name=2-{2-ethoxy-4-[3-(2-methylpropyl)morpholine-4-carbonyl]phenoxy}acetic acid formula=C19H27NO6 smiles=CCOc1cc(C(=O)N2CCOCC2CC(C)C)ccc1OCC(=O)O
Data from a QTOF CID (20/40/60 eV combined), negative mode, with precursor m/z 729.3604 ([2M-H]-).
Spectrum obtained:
Large [> 30 %]	306.1722 [C17H24NO4-]; 364.1775 [C19H26NO6-]
Medium [5–30 %]	278.1404 [C15H20NO4-]; 307.1565 [C17H23O5-]
